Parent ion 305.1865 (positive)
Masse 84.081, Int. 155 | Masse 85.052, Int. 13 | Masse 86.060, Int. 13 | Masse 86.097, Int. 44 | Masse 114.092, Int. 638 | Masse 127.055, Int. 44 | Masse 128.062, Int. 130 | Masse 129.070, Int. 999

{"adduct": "[M+H]+", "formula": "C17H24N2O3", "precursor_ion": "C17H25N2O3+", "fragments": "129.070 C10H9+, 114.092 C6H12NO+, 84.081 C5H10N+", "smiles": "CCN1CCOC(C(=O)NCC2(O)Cc3ccccc3C2)C1", "instrument": "Bruker timsTOF Pro 2", "collision_energy": "40 eV", "ccs": "177.8"}
